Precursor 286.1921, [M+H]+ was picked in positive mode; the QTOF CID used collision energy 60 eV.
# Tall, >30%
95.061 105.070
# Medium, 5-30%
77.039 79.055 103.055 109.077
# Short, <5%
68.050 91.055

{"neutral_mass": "285.1841", "precursor_ion": "C17H24N3O+", "fragments": "105.070 C8H9+; 95.061 C5H7N2+; 77.039 C6H5+", "diagnostic_ions": "91.055 = benzyl/tropylium; 77.039 = phenyl", "formula": "C17H23N3O", "rdbe": "8", "groups": "amide, benzene ring, pyrazole", "smiles": "Cc1ccccc1CC(C)NC(=O)CCc1cnn(C)c1"}
